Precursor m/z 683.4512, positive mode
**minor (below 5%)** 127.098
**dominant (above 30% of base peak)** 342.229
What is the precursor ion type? [2M+H]+. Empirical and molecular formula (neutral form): C19H27N5O. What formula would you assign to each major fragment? 342.229 C19H28N5O+. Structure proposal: c1(C2(CNC(=O)NC(C)c3nncn3C)CCCC2)cccc(C)c1. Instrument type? Bruker timsTOF Pro 2. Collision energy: 20 eV. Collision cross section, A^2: 256.8.
